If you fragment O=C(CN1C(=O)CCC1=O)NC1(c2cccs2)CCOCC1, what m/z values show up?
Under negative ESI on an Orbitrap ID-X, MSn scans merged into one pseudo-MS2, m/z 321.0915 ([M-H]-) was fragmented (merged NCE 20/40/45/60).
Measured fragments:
Ion m/z	41.998	44.998	55.019	82.030	82.995	84.009	84.045	97.041	98.025	109.041	112.040	113.016	163.087	164.072	207.077	321.092
height	0.95	0.13	0.04	0.06	0.26	0.18	0.46	0.40	1.00	0.51	0.58	0.06	0.06	0.08	0.24	0.72
annotation	CNO-	-	C3H3O-	C4H4NO-	C4H3S-	C3H2NO2-	C4H6NO-	C4H5N2O-	C4H4NO2-	C5H5N2O-	C5H6NO2-	-	C9H11N2O-	-	C10H11N2O3-	C15H17N2O4S-
